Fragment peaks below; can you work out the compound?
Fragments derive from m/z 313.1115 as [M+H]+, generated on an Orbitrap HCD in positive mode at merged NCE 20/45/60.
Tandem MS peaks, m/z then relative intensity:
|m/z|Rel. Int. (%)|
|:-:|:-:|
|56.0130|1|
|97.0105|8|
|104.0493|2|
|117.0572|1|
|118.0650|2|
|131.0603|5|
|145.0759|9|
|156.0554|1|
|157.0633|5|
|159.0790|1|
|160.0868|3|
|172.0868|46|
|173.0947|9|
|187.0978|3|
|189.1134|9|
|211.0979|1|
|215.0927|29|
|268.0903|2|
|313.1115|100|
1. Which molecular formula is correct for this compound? C16H16N4OS
2. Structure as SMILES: s1ccc(CC(=O)NCc2cncc(-c3cnn(C)c3)c2)c1
